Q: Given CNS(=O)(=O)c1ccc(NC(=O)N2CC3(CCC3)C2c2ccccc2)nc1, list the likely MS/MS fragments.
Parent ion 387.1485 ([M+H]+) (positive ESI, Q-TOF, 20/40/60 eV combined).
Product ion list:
214.029 / 100; 243.055 / 58; 129.071 / 41 "C10H9+"; 157.102 / 31 "C12H13+"; 188.050 / 19; 231.055 / 11 "C15H7N2O+"; 115.055 / 9 "C9H7+"; 91.055 / 7 "C7H7+"; 128.063 / 6 "C10H8+"; 120.033 / 6 "C6H4N2O+"; 185.003 / 6 "C6H5N2O3S+"; 94.053 / 5 "C5H6N2+"; 142.079 / 5 "C11H10+"; 387.149 / 4 "C19H23N4O3S+"; 78.035 / 4 "C5H4N+"; 174.129 / 4 "C12H16N+"; 121.040 / 4 "C6H5N2O+"; 137.035 / 3; 171.023 / 2
Ion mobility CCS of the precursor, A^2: 196.7
